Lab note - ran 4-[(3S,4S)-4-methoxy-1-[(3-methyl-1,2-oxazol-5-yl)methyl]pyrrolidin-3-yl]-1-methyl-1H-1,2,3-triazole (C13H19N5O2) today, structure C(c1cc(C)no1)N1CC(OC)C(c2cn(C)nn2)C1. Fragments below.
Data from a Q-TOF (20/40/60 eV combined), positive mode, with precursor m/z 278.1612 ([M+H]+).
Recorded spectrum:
- High: 96.045 / 107.061 / 126.092 / 135.092 / 195.125 / 278.162
- Mid: 68.050 / 80.050 / 82.066 / 94.066 / 108.081 / 111.068 / 121.077 / 122.084 / 203.106
- Low: 93.058 / 96.082 / 106.066 / 109.076 / 246.136
